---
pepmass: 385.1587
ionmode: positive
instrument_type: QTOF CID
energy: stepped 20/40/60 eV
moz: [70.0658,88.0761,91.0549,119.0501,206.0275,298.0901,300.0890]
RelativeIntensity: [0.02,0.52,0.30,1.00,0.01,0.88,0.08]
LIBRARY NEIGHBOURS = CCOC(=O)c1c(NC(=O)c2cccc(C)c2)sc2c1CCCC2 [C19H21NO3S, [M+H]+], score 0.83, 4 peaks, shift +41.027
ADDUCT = [M+H]+
CANDIDATE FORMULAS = C13H23ClF6N4 (-0.3 ppm), C15H23F3N2O6 (+1.6 ppm), C21H24N2O3S (+1.7 ppm), C18H25F5OS (-8.3 ppm); 112 CHNOPSFCl formulas within 10 ppm
FORMULA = C21H24N2O3S
FRAGMENTS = 298.0901 C17H16NO2S+, 119.0501 C8H7O+, 88.0761 C4H10NO+
RDBE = 11
SMILES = c12c(sc(NC(=O)c3ccc(C)cc3)c1C(=O)N1CCOCC1)CCCC2
NAME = 4-methyl-N-[3-(morpholine-4-carbonyl)-4,5,6,7-tetrahydro-1-benzothiophen-2-yl]benzamide
